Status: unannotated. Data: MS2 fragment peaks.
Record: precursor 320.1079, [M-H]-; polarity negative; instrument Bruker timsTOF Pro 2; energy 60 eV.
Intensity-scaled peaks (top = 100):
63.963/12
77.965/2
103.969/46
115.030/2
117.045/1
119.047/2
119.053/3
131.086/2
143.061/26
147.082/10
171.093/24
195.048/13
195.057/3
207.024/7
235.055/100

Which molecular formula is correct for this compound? C15H19N3O3S. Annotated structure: CC(C)c1nnc(NS(=O)(=O)c2ccc3c(c2)CCCC3)o1.
